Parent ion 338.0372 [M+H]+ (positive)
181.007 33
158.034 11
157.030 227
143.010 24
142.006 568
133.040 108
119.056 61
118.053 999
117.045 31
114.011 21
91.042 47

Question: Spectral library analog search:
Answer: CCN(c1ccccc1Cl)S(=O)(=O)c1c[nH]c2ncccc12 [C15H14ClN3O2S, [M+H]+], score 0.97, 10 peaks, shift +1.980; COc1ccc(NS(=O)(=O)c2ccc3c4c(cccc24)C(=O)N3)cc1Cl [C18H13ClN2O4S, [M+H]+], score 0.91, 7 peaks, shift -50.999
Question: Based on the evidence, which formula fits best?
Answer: C14H12ClN3O3S
Question: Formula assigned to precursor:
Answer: C14H13ClN3O3S+
Question: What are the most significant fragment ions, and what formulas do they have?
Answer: 181.007 C7H5N2O2S+, 142.006 C6H5ClNO+, 118.053 C7H6N2+, 117.045 C7H5N2+, 91.042 C6H5N+
Question: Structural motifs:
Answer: methoxy, aniline nitrogen, sulfonamide, benzene ring, pyridine, aryl chloride
Question: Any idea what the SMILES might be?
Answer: COc1ccc(NS(=O)(=O)c2c[nH]c3ncccc23)cc1Cl
Question: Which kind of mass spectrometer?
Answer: Bruker timsTOF Pro 2
Question: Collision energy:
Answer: 40 eV
Question: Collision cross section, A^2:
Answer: 175.3
